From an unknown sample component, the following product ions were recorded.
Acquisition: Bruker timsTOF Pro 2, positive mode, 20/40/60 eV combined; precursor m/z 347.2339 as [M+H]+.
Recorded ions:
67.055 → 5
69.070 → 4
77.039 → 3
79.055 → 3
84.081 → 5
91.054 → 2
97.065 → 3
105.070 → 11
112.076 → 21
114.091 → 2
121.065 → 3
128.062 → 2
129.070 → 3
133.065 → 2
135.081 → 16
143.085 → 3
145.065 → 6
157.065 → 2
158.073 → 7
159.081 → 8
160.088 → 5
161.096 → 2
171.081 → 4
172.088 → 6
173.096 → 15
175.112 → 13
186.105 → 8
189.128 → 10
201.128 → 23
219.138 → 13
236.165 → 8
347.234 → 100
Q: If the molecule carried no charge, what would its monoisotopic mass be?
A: 346.2256
Q: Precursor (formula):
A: C20H31N2O3+
Q: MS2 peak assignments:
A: 219.138 C14H19O2+; 201.128 C14H17O+; 173.096 C12H13O+; 135.081 C9H11O+; 112.076 C6H10NO+
Q: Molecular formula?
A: C20H30N2O3
Q: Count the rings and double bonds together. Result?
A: 7
Q: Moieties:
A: amide; methoxy; primary amine; benzene ring
Q: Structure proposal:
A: COc1ccc(C)cc1C1(CNC(=O)C2CCC(N)C2)CCOCC1
